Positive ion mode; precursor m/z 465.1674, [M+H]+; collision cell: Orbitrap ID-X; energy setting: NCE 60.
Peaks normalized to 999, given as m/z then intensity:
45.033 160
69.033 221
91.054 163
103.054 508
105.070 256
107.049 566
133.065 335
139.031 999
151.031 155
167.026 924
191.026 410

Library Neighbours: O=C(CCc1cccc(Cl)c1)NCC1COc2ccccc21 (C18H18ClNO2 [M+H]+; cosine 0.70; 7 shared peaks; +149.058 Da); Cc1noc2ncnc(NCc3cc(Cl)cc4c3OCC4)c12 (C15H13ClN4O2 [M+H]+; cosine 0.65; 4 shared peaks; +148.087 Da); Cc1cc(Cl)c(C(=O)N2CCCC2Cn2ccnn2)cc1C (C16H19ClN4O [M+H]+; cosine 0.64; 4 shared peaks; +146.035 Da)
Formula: C24H29ClO7
Fragments: 191.026 C11H8ClO+; 167.026 C9H8ClO+; 139.031 C8H8Cl+; 133.065 C9H9O+; 107.049 C7H7O+; 105.070 C8H9+; 103.054 C8H7+; 69.033 C4H5O+
Class: Benzene and substituted derivatives
Smiles: OCC1OC(c2ccc(Cl)c(Cc3ccc(OCCOC4CC4)cc3)c2)C(O)C(O)C1O
Name: Bexagliflozin
